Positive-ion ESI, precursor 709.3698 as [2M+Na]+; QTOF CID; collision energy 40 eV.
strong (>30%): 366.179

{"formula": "C19H25N3O3", "precursor_ion": "C38H50N6NaO6+", "fragments": "366.179 C19H25N3NaO3+"}
